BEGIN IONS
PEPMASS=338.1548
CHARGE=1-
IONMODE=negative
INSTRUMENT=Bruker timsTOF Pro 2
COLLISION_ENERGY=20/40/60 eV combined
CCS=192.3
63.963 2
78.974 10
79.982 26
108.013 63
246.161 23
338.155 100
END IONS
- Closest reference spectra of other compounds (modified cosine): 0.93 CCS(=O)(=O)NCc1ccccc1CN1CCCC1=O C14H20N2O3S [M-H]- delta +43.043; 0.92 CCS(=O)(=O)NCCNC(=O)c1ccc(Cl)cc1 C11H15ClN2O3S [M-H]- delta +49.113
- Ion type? [M-H]-
- Formula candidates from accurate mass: C16H25N3O3S (+1.2 ppm), C16H23ClFN5 (-1.5 ppm), C17H18FN7 (+3.8 ppm), C15H30ClNO3S (-4.2 ppm), C16H25F4NS (-6.8 ppm); 40 CHNOPSFCl formulas within 10 ppm
- What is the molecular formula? C16H25N3O3S
- Tentative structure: CCS(=O)(=O)NCCNC(=O)c1ccc(CN2CCCC2)cc1
- Name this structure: N-(2-ethanesulfonamidoethyl)-4-[(pyrrolidin-1-yl)methyl]benzamide
